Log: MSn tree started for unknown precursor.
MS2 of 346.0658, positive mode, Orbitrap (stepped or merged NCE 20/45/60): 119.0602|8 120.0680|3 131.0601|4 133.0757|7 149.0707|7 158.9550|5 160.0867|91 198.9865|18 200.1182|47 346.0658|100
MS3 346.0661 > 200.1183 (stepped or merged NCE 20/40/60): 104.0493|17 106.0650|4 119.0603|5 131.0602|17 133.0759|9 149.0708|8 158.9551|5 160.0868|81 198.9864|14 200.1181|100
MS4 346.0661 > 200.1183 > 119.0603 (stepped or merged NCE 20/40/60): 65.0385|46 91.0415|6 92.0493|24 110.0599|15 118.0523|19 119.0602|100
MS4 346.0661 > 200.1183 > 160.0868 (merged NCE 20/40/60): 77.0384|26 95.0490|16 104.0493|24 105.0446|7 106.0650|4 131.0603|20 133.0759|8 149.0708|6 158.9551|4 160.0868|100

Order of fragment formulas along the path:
C15H17BrN5+ -(C3H3BrN2)-> C12H14N3+ -(C5H7N)-> C7H7N2+
C15H17BrN5+ -(C3H3BrN2)-> C12H14N3+ -(C3H4)-> C9H10N3+
Adduct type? [M+H]+
Determine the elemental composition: C15H16BrN5
Molecular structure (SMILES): Cc1cc(C)c(C#N)c(N2CC(Cn3cc(Br)cn3)C2)n1
Identify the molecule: 2-{3-[(4-bromo-1H-pyrazol-1-yl)methyl]azetidin-1-yl}-4,6-dimethylpyridine-3-carbonitrile
